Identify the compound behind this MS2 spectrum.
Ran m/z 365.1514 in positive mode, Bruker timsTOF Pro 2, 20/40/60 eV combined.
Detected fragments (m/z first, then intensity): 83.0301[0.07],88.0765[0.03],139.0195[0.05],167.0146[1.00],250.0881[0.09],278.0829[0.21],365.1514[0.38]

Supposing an [M+H]+ ion, M works out to 365.1514 - 1.0073 = 364.1441 Da.
Against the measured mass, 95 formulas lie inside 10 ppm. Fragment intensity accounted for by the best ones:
C11H21FN8O3S 0.0 ppm, 100%
C15H22F2N2O6 -1.3 ppm, 100%
C19H17FN6O -1.8 ppm, 100%
C18H21FN2O5 +1.8 ppm, 100%
Tied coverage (C18H21FN2O5 / C15H22F2N2O6). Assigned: C18H21FN2O5 | +1.8 ppm | RDBE 9
Assigned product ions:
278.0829 C14H13FNO4+, loss of morpholine (C4H9NO)
250.0881 C13H13FNO3+, loss of C5H9NO2
167.0146 C8H4FO3+, loss of C10H18N2O2
139.0195 C7H4FO2+, loss of C11H18N2O3
88.0765 C4H10NO+, loss of C14H12FNO4
Fragment-to-structure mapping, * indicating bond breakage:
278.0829 *C(=O)C1CCCN(C(=O)c2ccc(C(=O)O)cc2F)C1
250.0881 *C1CCCN(C(=O)c2ccc(C(=O)O)cc2F)C1
167.0146 *C(=O)c1ccc(C(=O)O)cc1F
139.0195 *c1ccc(C(=O)O)cc1F
Conclusion: 3-fluoro-4-[3-(morpholine-4-carbonyl)piperidine-1-carbonyl]benzoic acid, C18H21FN2O5, O=C(O)c1ccc(C(=O)N2CCCC(C(=O)N3CCOCC3)C2)c(F)c1.
